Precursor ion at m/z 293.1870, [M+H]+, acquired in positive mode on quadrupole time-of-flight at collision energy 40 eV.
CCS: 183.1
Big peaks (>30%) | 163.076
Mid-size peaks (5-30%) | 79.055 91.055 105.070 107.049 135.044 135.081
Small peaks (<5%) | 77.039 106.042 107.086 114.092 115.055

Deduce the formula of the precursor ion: C16H25N2O3+. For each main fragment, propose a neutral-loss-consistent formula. 163.076 C10H11O2+; 135.081 C9H11O+; 135.044 C8H7O2+; 107.049 C7H7O+; 91.055 C7H7+. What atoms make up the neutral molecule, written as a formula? C16H24N2O3. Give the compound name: 3-ethoxy-4-methyl-N-[(4-methylmorpholin-2-yl)methyl]benzamide. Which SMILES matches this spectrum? CCOc1cc(C(=O)NCC2CN(C)CCO2)ccc1C.
